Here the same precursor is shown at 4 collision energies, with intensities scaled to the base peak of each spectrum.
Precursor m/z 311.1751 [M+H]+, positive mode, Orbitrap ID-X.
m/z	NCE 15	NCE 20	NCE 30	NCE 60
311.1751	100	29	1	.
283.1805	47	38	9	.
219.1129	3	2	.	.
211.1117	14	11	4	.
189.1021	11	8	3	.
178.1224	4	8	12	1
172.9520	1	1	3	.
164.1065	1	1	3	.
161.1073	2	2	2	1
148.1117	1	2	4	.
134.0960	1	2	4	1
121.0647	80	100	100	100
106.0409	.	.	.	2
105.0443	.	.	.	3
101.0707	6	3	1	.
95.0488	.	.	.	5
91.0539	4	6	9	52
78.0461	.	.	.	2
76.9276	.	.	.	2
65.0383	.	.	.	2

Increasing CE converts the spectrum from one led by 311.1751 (C19H23N2O2+) to one led by 121.0647 (C8H9O+).
{"fragments": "283.1805 C18H23N2O+; 189.1021 C11H13N2O+; 178.1224 C11H16NO+; 121.0647 C8H9O+; 91.0539 C7H7+", "formula": "C19H22N2O2", "smiles": "c1ccc(CN2CCN(Cc3cccc(OC)c3)CC2=O)cc1"}
